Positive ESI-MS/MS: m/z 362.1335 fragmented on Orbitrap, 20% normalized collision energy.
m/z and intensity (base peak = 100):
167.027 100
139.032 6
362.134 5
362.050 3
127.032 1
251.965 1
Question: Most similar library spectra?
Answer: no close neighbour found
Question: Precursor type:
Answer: [M+H]+
Question: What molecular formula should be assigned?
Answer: C21H19N3OS
Question: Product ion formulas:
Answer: 167.027 C7H7N2OS+, 139.032 C6H7N2S+
Question: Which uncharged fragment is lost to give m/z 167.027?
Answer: C14H13N
Question: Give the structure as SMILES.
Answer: Cc1ccnc(SCC(=O)N2c3ccccc3CCc3ccccc32)n1
